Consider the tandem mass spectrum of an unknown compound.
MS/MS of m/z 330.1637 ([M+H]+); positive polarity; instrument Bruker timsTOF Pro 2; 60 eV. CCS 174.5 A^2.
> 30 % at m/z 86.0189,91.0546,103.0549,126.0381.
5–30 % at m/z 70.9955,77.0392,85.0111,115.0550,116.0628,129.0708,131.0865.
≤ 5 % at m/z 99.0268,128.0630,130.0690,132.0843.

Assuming [M+H]+, subtracting the adduct gives 330.1637 - 1.0073 = 329.1564 Da for the neutral.
Of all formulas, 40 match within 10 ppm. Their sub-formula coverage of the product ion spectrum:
C18H23N3OS +0.7 ppm, 100%
C15H24FN3O2S -2.7 ppm, 100%
C11H20FN9S +5.4 ppm, 100%
The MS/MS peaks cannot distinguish C18H23N3OS from C11H20FN9S. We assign C18H23N3OS (+0.7 ppm error, RDBE 9).
Product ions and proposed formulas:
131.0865 C10H11+, loss of C8H13N3OS
129.0708 C10H9+, loss of C8H15N3OS
128.0630 C10H8+, loss of C8H16N3OS
126.0381 C6H8NS+, loss of C12H16N2O
116.0628 C9H8+, loss of C9H16N3OS
115.0550 C9H7+, loss of C9H17N3OS
103.0549 C8H7+, loss of C10H17N3OS
91.0546 C7H7+, loss of C11H17N3OS
77.0392 C6H5+, loss of C12H19N3OS; phenyl
Note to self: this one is Cc1nc(CNC(=O)N(C)CC2(c3ccccc3)CC2)sc1C, C18H23N3OS.
